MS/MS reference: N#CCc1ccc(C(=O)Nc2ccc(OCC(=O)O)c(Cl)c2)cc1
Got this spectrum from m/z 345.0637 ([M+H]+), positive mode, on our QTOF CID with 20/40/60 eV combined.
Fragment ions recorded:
#mz	rel_int	Ion
89.039	17	C7H5+
116.050	53	C8H6N+
144.045	100	C9H6NO+
271.063	3	C15H12ClN2O+
299.059	21	C16H12ClN2O2+
345.065	26	C17H14ClN2O4+
